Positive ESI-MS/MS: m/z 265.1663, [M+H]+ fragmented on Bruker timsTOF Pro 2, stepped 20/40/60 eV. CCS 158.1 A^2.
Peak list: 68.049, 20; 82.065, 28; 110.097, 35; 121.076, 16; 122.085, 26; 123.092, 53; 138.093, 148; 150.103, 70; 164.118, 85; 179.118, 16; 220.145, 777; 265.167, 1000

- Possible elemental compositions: C13H20N4O2 (+1.5 ppm), C10H21FN4O3 (-2.8 ppm), C13H28OS2 (+3.3 ppm), C8H21ClN8 (+4.7 ppm), C11H25N2O3P (-4.8 ppm); 7 CHNOPSFCl formulas within 10 ppm
- Which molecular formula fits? C13H20N4O2
- Fragment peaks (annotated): 220.145 C12H18N3O+, 164.118 C9H14N3+, 150.103 C8H12N3+, 123.092 C7H11N2+
- Please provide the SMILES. Cc1nc(C)c(C)c(N2CCCC(O)(C(N)=O)C2)n1
